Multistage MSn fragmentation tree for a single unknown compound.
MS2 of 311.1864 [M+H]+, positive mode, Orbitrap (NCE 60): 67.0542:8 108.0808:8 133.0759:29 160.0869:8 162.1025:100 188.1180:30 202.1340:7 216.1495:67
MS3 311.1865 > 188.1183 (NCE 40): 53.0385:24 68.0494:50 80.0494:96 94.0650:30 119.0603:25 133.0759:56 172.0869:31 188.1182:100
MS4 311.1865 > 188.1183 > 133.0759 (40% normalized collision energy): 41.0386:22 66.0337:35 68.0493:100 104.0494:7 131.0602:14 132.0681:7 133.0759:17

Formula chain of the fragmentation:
C18H23N4O+ -(C7H9NO)-> C11H14N3+ -(C3H5N)-> C8H9N2+
Formula	C18H22N4O
Smiles	C(Oc1ccccn1)C1CCN(c2cc(C)nc(C3CC3)n2)C1
